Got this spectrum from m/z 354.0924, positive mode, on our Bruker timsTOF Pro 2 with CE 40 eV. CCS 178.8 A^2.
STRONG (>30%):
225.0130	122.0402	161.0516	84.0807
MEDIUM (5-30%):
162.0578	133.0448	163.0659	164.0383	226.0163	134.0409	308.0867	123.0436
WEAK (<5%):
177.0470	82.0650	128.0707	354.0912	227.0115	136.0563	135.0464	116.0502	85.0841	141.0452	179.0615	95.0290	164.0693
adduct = [M+H]+
formula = C15H16FN3O4S
precursor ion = C15H17FN3O4S+
smiles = O=C(O)C1CCCCN1S(=O)(=O)c1cnn(-c2ccccc2F)c1
